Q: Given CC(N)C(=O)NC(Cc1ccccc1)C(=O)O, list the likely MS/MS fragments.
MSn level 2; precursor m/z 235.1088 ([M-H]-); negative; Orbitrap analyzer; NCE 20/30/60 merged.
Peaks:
TALL (above 30% of base peak): m/z 87.0561 [C3H7N2O-] 235.1083 [C12H15N2O3-]
MEDIUM (5-30%): m/z 147.0450 [C9H7O2-] 91.0549 [C7H7-] 164.0714 [C9H10NO2-] 191.1188 [C11H15N2O-] 41.9981 [CNO-]
SHORT (below 5%): m/z 70.0294 [C3H4NO-]
